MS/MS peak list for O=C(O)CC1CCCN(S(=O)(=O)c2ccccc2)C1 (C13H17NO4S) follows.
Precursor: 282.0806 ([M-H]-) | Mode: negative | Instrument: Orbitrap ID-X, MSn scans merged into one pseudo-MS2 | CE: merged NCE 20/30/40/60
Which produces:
63.962 25 [O2S-]
64.970 14 [HO2S-]
92.051 7
93.035 4 [C6H5O-]
141.002 56 [C6H5O2S-]
156.013 14 [C6H6NO2S-]
238.091 100 [C12H16NO2S-]
282.080 70 [C13H16NO4S-]
